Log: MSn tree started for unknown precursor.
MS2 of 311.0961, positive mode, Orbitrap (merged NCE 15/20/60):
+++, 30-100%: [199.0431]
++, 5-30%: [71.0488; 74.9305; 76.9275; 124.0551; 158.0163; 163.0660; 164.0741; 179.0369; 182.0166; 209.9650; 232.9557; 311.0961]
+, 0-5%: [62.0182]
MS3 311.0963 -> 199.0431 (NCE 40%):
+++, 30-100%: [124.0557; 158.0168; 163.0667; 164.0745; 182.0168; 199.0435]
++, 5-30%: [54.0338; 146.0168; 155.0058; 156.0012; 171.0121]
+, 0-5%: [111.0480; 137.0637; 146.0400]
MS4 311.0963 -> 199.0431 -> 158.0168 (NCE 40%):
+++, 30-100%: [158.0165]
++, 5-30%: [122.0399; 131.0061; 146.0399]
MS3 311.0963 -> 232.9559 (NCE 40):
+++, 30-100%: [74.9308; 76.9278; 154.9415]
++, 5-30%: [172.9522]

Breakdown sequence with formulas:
C15H17ClFN2O2+ -(C6H8O2)-> C9H9ClFN2+ -(C2H3N)-> C7H6ClFN+
Question: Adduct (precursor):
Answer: [M+H]+
Question: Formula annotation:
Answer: C15H16ClFN2O2
Question: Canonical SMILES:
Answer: Fc1cccc(Cl)c1CCc1noc(CC2CCCO2)n1
